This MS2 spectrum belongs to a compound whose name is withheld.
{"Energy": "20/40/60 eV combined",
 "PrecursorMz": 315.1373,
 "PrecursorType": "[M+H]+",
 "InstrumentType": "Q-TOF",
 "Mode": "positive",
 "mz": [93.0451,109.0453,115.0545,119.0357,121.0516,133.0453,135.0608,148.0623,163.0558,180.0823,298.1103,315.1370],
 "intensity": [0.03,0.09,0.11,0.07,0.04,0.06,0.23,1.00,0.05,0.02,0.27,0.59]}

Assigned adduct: [M+H]+. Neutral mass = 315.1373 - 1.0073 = 314.1300 Da.
Note: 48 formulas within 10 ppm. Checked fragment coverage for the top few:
C12H16F2N6O2 -0.8 ppm, 100%
C15H15FN6O +2.8 ppm, 100%
C12H19FN6OS -7.9 ppm, 86%
Both C15H15FN6O and C12H16F2N6O2 account for the product ions equally. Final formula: C15H15FN6O (+2.8 ppm, RDBE 11).
Assign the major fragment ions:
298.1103 C15H13FN5O+, loss of ammonia (H3N)
148.0623 C6H6N5+, loss of C9H10FNO
135.0608 C9H8F+, loss of C6H8N6O
115.0545 C9H7+, loss of C6H9FN6O
109.0453 C7H6F+, loss of C8H10N6O; fluorobenzyl
Assign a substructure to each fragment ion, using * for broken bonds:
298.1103 *C(=O)C(CNc1ncnc2[nH]ncc12)Cc1ccc(F)cc1
148.0623 *CNc1ncnc2[nH]ncc12
135.0608 *CC(*)Cc1ccc(F)cc1
109.0453 *Cc1ccc(F)cc1
Hence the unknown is NC(=O)C(CNc1ncnc2[nH]ncc12)Cc1ccc(F)cc1, corresponding to C15H15FN6O.
The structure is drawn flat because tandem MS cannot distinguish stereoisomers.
